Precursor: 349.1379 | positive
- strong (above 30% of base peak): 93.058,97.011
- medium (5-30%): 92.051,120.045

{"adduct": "[M+H]+", "formula": "C21H20N2OS", "fragments": "120.045 C7H6NO+; 97.011 C5H5S+; 93.058 C6H7N+; 92.051 C6H6N+", "smiles": "O=C(Cc1ccncc1)N(Cc1cccs1)C1Cc2ccccc2C1", "instrument": "Bruker timsTOF Pro 2", "collision_energy": "60 eV", "ccs": "189.5"}
